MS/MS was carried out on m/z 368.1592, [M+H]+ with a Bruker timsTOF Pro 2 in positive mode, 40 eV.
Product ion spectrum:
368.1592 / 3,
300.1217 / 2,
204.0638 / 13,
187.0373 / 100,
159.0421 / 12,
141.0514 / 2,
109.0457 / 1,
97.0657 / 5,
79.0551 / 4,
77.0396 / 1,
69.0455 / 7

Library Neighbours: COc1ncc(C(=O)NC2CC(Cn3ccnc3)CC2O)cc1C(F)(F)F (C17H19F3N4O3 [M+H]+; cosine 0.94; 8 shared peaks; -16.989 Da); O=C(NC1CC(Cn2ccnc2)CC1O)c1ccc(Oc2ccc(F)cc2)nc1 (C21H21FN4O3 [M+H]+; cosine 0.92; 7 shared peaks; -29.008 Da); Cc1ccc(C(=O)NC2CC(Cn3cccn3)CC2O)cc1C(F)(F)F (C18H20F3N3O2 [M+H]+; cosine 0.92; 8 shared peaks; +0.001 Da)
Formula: C18H20F3N3O2
Fragments: 204.0638 C9H9F3NO+, 187.0373 C9H6F3O+, 159.0421 C8H6F3+, 97.0657 C6H9O+, 69.0455 C3H5N2+
Smiles: Cc1cc(C(F)(F)F)ccc1C(=O)NC1CC(Cn2ccnc2)CC1O
Name: rac-N-[(1R,2R)-2-hydroxy-4-[(1H-imidazol-1-yl)methyl]cyclopentyl]-2-methyl-4-(trifluoromethyl)benzamide
